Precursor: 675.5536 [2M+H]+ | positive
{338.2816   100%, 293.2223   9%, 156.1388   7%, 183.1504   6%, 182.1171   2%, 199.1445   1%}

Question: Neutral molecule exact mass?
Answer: 337.2729
Question: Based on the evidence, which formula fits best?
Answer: C19H35N3O2
Question: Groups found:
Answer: tertiary amine, urea, piperidine
Question: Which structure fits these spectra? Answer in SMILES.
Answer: CN(C)CC1CCC(NC(=O)N2CCC3(CCOCC3)CC2)CC1
Question: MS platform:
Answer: Bruker timsTOF Pro 2
Question: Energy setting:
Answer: stepped 20/40/60 eV
Question: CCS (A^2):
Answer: 280.1
